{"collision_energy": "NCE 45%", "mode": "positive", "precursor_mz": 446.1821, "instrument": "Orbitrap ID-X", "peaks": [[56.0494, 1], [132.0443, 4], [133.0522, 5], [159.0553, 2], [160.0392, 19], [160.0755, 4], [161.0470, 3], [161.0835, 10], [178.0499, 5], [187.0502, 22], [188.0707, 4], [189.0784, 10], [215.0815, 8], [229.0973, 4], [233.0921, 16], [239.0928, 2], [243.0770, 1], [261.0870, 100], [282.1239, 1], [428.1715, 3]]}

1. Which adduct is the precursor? [M+H]+
2. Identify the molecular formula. C24H23N5O4
3. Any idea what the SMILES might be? CCOc1ccc(-n2ccc(=O)c(C(=O)Nc3c(C)n(C)n(-c4ccccc4)c3=O)n2)cc1
